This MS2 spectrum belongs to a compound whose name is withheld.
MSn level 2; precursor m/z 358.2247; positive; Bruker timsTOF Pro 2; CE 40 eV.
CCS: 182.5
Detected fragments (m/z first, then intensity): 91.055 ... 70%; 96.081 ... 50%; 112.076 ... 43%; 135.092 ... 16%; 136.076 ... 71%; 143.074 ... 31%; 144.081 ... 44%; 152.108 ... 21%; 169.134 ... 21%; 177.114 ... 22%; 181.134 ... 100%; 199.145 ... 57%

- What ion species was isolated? [M+H]+
- Which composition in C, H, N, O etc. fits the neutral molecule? C19H27N5O2
- Which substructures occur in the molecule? amide, alcohol, tertiary amine, benzene ring, piperidine
- Connectivity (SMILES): CN(C)C(=O)CC1(O)CCCN(Cc2cnnn2Cc2ccccc2)C1
- Annotated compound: 2-{1-[(1-benzyl-1H-1,2,3-triazol-5-yl)methyl]-3-hydroxypiperidin-3-yl}-N,N-dimethylacetamide
